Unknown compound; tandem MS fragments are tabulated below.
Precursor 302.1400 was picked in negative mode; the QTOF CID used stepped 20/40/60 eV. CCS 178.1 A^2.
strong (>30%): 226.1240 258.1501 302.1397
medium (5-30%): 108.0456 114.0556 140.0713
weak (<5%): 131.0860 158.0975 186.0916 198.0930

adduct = [M-H]-
fragments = 258.1501 C16H20NO2-, 226.1240 C15H16NO-, 140.0713 C7H10NO2-
neutral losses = CO2 (carbon dioxide) to 258.1501
formula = C17H21NO4
rdbe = 8
smiles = COC1(C(=O)N2CCC(c3ccccc3C(=O)O)CC2)CC1
name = 2-[1-(1-methoxycyclopropanecarbonyl)piperidin-4-yl]benzoic acid
